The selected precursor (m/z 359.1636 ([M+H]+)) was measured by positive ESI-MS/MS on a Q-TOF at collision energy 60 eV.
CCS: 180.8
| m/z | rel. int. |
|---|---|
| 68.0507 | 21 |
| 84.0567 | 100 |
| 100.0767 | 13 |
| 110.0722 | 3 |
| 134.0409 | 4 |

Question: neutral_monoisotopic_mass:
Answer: 358.1554
Question: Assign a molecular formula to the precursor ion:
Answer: C17H20FN6O2+
Question: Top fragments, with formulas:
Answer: 100.0767 C5H10NO+, 84.0567 C3H6N3+, 68.0507 C4H6N+
Question: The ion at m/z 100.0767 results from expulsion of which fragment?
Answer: C12H10FN5O
Question: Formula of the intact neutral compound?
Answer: C17H19FN6O2
Question: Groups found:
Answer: methoxy; nitrile; urea; benzene ring; pyrrolidine; aryl fluoride
Question: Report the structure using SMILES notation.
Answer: COC1CC(c2nncn2C)N(C(=O)NCc2ccc(C#N)c(F)c2)C1
